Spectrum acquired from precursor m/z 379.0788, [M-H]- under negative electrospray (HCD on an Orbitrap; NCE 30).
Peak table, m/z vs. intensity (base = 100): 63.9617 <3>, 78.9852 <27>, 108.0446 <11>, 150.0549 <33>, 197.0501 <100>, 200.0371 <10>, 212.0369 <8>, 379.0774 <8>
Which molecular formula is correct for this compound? C17H20N2O4S2
Q: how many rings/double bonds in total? 9
What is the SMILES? Cc1ccc(S(=O)(=O)N2CCc3ccccc32)c(C)c1NS(C)(=O)=O
